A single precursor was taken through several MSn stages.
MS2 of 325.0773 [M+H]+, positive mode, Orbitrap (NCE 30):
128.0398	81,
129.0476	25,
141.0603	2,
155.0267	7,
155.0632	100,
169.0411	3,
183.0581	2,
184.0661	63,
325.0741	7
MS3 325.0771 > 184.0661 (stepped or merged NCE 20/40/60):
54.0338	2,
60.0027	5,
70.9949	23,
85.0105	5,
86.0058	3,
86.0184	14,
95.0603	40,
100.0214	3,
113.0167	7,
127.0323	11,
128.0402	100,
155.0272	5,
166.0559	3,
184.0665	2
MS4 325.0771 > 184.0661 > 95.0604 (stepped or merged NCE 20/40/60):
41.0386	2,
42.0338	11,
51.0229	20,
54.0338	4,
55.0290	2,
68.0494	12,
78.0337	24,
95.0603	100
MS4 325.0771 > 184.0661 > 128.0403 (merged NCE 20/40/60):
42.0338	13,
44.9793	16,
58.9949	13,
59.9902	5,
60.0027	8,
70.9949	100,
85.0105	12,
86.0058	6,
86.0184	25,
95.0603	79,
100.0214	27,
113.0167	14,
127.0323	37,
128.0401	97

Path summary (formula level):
C15H18ClN2O2S+ -(C7H6ClO)-> C8H12N2OS+ -(C3H4O)-> C5H8N2S+
- Anyone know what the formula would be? C15H17ClN2O2S
- Top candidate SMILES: Cc1cc(Cl)ccc1OC(C)C(=O)Nc1nc(C)c(C)s1
- Which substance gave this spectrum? 2-(4-chloro-2-methylphenoxy)-N-(4,5-dimethyl-1,3-thiazol-2-yl)propanamide
